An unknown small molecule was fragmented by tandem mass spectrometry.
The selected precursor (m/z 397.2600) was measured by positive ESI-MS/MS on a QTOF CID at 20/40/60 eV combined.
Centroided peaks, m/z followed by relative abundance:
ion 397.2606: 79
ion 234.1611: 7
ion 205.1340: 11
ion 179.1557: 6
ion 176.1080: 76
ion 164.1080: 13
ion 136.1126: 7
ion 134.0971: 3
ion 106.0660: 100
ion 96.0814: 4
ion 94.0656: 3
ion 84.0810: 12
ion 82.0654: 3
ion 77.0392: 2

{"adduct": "[M+H]+", "formula": "C23H32N4O2", "smiles": "Cc1ccc(C)n1C1CCN(C(=O)NCc2ccc(NC(=O)C(C)C)cc2)CC1"}
